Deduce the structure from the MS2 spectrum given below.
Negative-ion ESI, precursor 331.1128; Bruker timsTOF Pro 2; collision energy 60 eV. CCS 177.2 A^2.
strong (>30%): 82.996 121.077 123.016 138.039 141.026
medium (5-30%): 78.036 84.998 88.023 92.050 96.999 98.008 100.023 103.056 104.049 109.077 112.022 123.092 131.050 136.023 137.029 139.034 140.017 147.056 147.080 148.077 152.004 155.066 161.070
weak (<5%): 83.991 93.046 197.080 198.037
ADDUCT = [M-H]-
NEUTRAL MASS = 332.1195
PRECURSOR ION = C17H19N2O3S-
FRAGMENTS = 148.077 C9H10NO-, 140.017 C6H6NOS-, 139.034 C6H7N2S-, 138.039 C7H8NS-, 131.050 C9H7O-, 123.016 C6H5NS-, 103.056 C8H7-, 82.996 C4H3S-
FORMULA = C17H20N2O3S
RDBE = 9
GROUPS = carboxylic acid, amide, benzene ring, thiazole
SMILES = CCc1nc(C(C)NC(=O)CCc2ccc(C(=O)O)cc2)cs1
NAME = 4-(2-{[1-(2-ethyl-1,3-thiazol-4-yl)ethyl]carbamoyl}ethyl)benzoic acid
